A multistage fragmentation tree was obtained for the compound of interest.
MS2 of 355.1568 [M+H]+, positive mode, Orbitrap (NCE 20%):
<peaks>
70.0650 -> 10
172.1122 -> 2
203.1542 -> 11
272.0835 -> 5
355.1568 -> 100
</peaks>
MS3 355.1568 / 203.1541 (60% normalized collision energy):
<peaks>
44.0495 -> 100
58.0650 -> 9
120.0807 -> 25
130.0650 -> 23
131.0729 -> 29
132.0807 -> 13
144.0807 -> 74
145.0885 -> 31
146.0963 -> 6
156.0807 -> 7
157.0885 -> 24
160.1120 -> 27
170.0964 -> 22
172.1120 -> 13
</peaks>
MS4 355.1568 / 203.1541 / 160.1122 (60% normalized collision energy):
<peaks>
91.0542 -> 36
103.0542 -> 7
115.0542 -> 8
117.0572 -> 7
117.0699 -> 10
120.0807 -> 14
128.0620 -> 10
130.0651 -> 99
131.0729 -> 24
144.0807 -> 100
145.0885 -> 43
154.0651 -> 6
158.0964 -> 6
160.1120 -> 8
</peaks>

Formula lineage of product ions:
C21H24ClN2O+, minus C8H5ClO gives C13H19N2+, minus C2H5N gives C11H14N+
1. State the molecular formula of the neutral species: C21H23ClN2O
2. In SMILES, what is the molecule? Cc1ccc2c(c1)C1CN(C)CCC1N2C(=O)Cc1ccc(Cl)cc1
